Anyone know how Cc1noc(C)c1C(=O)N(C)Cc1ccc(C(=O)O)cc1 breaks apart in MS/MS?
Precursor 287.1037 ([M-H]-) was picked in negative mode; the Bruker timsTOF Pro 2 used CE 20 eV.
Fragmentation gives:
	[243.1138 1.00] [C14H15N2O2-]
	[287.1033 0.81] [C15H15N2O4-]
	[153.0668 0.64] [C7H9N2O2-]
	[228.0901 0.41] [C13H12N2O2-]
	[186.0927 0.20]
	[96.0446 0.07] [C5H6NO-]
	[213.0799 0.07] [C13H11NO2-]
	[202.0865 0.05]
	[171.0691 0.05]
	[145.0656 0.04]
	[214.0891 0.03] [C13H12NO2-]
	[210.0779 0.03]
CCS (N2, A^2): 177.8
